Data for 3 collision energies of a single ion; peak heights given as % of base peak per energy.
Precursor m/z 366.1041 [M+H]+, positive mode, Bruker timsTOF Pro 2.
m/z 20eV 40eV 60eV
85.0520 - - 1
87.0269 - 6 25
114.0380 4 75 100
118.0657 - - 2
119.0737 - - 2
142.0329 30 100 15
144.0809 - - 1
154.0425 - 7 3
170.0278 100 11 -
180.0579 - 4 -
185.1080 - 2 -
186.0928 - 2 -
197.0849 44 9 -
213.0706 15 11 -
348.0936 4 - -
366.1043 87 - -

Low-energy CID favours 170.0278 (C7H8NO2S+), whereas high-energy CID favours 114.0380 (C5H8NS+).
Top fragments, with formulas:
197.0849 C10H14ClN2+; 170.0278 C7H8NO2S+; 142.0329 C6H8NOS+; 114.0380 C5H8NS+
Best-fit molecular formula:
C17H20ClN3O2S
Structure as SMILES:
C1CNCC(c2ccccc2Cl)N1C(=O)Cn1c(C)c(C)sc1=O
